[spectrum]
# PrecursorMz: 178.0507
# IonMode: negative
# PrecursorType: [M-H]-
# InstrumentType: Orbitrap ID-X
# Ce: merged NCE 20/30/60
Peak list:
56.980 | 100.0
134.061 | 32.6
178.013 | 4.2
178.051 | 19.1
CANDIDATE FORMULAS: C7H11F2NS (-0.3 ppm), C9H9NO3 (-1.5 ppm), C4H10ClN5O (+3.3 ppm)
FORMULA: C9H9NO3
FRAGMENTS: 134.061 C8H8NO-
RDBE: 6
CLASS: Benzoic acids and derivatives
SMILES: O=C(O)CNC(=O)c1ccccc1
NAME: Hippuric acid
